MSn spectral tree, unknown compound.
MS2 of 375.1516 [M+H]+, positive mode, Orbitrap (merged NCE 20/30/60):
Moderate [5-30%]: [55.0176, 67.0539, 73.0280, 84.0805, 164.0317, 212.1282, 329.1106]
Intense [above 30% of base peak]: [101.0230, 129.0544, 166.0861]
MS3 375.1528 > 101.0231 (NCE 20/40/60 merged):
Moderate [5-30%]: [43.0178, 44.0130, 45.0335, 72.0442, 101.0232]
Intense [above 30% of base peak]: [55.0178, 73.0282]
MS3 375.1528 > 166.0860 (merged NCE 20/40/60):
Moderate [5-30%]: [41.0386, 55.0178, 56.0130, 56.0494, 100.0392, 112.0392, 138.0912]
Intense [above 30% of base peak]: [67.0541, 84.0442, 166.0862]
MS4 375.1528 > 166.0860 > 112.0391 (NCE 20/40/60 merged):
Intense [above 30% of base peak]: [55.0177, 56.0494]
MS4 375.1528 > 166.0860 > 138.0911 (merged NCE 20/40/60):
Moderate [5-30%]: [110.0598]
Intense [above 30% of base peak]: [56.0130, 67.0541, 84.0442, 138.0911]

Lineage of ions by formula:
C17H22F3N2O4+ -(C13H17F3N2O)-> C4H5O3+
C17H22F3N2O4+ -(C8H10F3NO2)-> C9H12NO2+ -(C4H6)-> C5H6NO2+
C17H22F3N2O4+ -(C8H10F3NO2)-> C9H12NO2+ -(CO)-> C8H12NO+
Q: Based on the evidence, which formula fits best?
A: C17H21F3N2O4
Q: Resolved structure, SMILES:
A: c1(C(F)(F)F)ccc(OC2CCN(C(=O)CCC(=O)OCC)CC2)nc1
